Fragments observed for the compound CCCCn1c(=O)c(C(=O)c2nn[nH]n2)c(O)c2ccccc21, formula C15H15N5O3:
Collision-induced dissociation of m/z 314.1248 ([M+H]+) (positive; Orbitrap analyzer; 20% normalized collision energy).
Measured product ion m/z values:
262.1076:100[C15H12N5+] 244.0970:40[C14H14NO3+] 202.0498:38[C11H8NO3+] 258.1127:32 257.1047:18 314.1234:17[C15H16N5O3+] 151.0752:12 168.0808:8[C12H10N+] 206.0448:6 151.0978:5 286.1195:5 240.1022:3 188.0341:3[C10H6NO3+] 271.1081:2 201.0419:2 94.0648:2
